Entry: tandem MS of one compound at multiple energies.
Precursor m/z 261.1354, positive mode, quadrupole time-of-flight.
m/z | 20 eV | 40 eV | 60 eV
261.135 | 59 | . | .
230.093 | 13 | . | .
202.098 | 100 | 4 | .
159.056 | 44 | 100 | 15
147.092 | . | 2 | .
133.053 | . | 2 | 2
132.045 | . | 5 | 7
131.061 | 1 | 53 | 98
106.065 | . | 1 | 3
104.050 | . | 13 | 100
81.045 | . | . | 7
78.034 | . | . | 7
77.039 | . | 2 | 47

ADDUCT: [M+H]+
FORMULA: C13H16N4O2
SMILES: CNC(=O)C(C)NC(=O)c1ccc2cncn2c1C
NAME: N-methyl-2-({5-methylimidazo[1,5-a]pyridin-6-yl}formamido)propanamide
